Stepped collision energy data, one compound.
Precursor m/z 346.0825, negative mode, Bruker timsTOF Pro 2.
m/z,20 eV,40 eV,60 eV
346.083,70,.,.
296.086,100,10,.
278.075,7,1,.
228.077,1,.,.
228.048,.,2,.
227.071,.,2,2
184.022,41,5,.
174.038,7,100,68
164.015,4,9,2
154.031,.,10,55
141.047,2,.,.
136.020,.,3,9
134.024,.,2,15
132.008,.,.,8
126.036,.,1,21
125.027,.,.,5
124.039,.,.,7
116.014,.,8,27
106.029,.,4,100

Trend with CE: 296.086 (C13H12F2N3O3-) dominant early, 106.029 (C6H4NO-) dominant late.
Adduct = [M-H]-
Fragments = 296.086 C13H12F2N3O3-, 184.022 C8H4F2NO2-, 174.038 C7H6F2NO2-, 154.031 C7H5FNO2-, 106.029 C6H4NO-
Formula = C14H13F4N3O3
Smiles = CC(C(=O)Nc1ccc(OC(F)F)cc1OC(F)F)n1ccnc1
